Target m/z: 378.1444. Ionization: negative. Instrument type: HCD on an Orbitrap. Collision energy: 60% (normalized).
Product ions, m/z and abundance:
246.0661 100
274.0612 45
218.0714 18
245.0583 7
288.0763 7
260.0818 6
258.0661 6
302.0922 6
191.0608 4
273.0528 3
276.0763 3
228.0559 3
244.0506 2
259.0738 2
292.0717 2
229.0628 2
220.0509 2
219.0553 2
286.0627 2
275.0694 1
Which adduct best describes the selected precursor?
[M-H]-
MONOISOTOPIC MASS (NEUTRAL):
379.1532
Formulas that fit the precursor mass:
C16H22ClN7O2 (-1.8 ppm), C21H21N3O4 (-4.0 ppm), C14H21ClF3N7 (+4.7 ppm); 48 CHNOPSFCl formulas within 5 ppm
Molecular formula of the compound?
C21H21N3O4
Interpreted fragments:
288.0763 C17H10N3O2-; 274.0612 C16H8N3O2-; 246.0661 C15H8N3O-
Which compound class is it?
Benzodiazines
Molecular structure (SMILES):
C#Cc1cccc(Nc2ncnc3cc(OCCOC)c(OCCO)cc23)c1
